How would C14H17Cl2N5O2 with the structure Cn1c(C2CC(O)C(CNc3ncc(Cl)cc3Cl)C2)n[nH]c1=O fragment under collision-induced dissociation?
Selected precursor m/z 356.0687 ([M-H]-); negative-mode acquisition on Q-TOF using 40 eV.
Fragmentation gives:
mz,intensity,formula
192.0196,115,
160.9671,999,C5H3Cl2N2-
124.9969,55,
